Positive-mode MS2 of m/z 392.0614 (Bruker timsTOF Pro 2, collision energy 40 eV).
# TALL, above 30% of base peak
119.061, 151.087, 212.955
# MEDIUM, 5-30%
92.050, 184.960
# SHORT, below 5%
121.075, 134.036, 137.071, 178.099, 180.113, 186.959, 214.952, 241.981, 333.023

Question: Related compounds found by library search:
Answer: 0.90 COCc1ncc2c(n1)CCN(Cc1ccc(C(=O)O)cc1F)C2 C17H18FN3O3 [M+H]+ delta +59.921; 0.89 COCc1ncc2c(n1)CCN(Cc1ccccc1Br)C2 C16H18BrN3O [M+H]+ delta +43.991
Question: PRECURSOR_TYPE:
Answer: [M+H]+
Question: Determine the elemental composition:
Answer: C17H18BrN3O3
Question: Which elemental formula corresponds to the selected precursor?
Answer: C17H19BrN3O3+
Question: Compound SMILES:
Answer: COCc1ncc2c(n1)CCN(Cc1ccc(C(=O)O)cc1Br)C2
